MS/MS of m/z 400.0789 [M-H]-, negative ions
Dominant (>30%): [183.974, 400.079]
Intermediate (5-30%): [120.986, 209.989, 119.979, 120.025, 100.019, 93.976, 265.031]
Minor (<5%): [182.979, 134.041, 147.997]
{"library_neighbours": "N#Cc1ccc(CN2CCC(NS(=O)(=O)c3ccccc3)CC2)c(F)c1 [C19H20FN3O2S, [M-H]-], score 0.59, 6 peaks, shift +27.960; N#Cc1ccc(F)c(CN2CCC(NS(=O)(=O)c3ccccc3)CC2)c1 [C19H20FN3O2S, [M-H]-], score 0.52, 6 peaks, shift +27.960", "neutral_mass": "401.0877", "candidate_formulas": "C15H15F3N5O3P (-0.7 ppm), C10H18F2N7O4PS (+3.8 ppm), C19H17ClFN5S (-3.9 ppm), C19H16FN3O4S (+4.0 ppm), C14H14ClF6N5 (+4.9 ppm); 92 CHNOPSFCl formulas within 5 ppm", "formula": "C19H17ClFN5S", "fragments": "265.031 C11H10ClN4S-; 209.989 C8H5ClN3S-; 183.974 C6H3ClN3S-; 182.979 C7H4ClN2S-; 120.025 C7H3FN-; 100.019 C7H2N-", "class": "Piperidines / Benzylpiperidines", "groups": "tertiary amine, nitrile, benzene ring, piperidine, thiophene, pyrimidine, aryl fluoride", "smiles": "N#Cc1cc(CN2CCC(Nc3ncnc4sc(Cl)cc34)CC2)ccc1F", "instrument": "Orbitrap ID-X, MSn scans merged into one pseudo-MS2", "collision_energy": "stepped or merged NCE 20/40/45/60"}
